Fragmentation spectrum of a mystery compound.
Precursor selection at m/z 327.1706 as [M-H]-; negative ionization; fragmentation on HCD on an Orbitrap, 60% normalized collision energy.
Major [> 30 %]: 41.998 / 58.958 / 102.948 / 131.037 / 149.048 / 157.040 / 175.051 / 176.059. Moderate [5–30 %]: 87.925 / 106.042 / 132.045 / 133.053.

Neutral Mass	328.1787
Fragments	176.059 C9H8N2O2-; 175.051 C9H7N2O2-; 157.040 C9H5N2O-; 149.048 C8H7NO2-; 133.053 C8H7NO-; 131.037 C8H5NO-; 106.042 C7H6O-; 41.998 CNO-
Diagnostic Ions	41.998 = cyanate
Formula	C19H24N2O3
Smiles	CC(CCc1ccccc1)NCC(O)c1ccc(O)c(C(N)=O)c1
Name	labetalol
